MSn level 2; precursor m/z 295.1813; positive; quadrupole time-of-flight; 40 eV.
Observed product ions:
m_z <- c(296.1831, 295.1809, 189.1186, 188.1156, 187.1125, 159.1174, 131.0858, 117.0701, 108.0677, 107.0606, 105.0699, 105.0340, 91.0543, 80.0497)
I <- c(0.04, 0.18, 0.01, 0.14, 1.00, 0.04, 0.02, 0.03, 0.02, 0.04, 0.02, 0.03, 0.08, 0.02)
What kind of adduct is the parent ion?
[M+H]+
Formula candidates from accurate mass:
C19H22N2O (+2.8 ppm), C15H28ClFO2 (-7.4 ppm), C12H19FN8 (+8.0 ppm); 14 CHNOPSFCl formulas within 10 ppm
Which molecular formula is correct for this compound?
C19H22N2O
Propose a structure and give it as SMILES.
O=C(NCc1ccncc1)c1ccc(C2CCCCC2)cc1
What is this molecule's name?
4-cyclohexyl-N-[(pyridin-4-yl)methyl]benzamide
